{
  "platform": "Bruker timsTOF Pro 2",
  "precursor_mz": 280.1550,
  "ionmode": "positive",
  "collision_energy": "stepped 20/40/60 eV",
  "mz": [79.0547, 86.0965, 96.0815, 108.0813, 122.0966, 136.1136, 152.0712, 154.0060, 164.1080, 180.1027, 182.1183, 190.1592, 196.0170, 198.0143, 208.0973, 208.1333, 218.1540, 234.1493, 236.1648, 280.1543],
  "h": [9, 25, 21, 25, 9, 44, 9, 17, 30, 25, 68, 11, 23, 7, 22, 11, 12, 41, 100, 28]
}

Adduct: [M+H-H2O]+
Formula: C15H23NO5
Smiles: O=C(OC1CCC1)N1CCCC(O)(C2(C(=O)O)CCC2)C1
